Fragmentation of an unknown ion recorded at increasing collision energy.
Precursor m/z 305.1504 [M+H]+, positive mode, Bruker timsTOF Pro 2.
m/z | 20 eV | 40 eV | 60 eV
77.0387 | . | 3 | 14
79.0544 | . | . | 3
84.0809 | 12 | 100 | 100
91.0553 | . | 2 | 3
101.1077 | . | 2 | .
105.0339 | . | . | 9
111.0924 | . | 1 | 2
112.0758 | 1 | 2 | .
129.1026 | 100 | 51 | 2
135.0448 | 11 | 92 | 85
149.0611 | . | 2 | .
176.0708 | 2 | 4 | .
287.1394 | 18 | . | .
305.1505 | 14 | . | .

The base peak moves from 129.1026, C6H13N2O+, at the lowest energy to 84.0809, C5H10N+, at the highest.
Q: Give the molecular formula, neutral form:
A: C16H20N2O4
Q: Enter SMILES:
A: c1c(CCC(=O)NC2CCCCNC2=O)ccc2c1OCO2
Q: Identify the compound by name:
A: 3-(1,3-dioxaindan-5-yl)-N-(2-oxoazepan-3-yl)propanamide
